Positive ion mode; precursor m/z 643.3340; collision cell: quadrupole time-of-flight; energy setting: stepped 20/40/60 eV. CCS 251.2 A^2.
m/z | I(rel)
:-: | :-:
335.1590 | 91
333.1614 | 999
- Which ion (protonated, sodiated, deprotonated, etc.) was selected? [2M+Na]+
- Neutral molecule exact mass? 310.1715
- Formula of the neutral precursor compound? C16H26N2O2S
